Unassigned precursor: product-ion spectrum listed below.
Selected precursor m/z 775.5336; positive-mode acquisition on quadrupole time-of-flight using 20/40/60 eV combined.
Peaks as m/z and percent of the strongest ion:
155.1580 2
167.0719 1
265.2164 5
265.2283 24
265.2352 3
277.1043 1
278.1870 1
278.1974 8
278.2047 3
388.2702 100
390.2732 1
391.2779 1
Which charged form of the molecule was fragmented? [2M+H]+
Elemental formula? C21H33N5O2
Name: 1-[3-(1-cyclohexanecarbonylpyrrolidin-3-yl)piperidin-1-yl]-2-(3-methyl-1H-1,2,4-triazol-5-yl)ethan-1-one
Can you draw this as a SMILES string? Cc1n[nH]c(CC(=O)N2CCCC(C3CCN(C(=O)C4CCCCC4)C3)C2)n1
